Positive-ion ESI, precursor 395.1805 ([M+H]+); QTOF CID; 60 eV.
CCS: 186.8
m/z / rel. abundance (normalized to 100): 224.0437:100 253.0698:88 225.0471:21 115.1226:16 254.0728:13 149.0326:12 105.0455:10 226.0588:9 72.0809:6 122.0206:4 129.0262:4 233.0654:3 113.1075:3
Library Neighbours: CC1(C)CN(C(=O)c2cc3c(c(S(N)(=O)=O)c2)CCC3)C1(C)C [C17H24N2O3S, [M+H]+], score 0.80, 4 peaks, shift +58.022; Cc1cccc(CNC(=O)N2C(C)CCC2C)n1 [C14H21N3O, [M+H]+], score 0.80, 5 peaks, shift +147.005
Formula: C18H21F3N6O
Fragments: 253.0698 C11H8F3N4+, 224.0437 C10H5F3N3+, 115.1226 C6H15N2+
Smiles: CCN1CCN(C(=O)CNc2cc(C(F)(F)F)nc(-c3cccnc3)n2)CC1
